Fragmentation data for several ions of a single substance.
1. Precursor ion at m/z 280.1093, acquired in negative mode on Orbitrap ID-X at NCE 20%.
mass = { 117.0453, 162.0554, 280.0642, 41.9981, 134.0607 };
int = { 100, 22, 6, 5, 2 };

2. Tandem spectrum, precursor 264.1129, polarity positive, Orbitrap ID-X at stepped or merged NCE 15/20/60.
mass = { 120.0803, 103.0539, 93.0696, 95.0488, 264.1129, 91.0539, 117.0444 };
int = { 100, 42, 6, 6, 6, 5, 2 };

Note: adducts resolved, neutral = 281.1166 from 280.1093 as [M-H]-, 281.1162 from 264.1129 as [M+H-H2O]+.
Which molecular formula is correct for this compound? C16H15N3O2
What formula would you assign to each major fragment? from the [M-H]- precursor, 162.0554 C9H8NO2-; 117.0453 C7H5N2-; 41.9981 CNO-
Candidate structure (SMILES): N#Cc1ccc(NC(=O)NCC(O)c2ccccc2)cc1
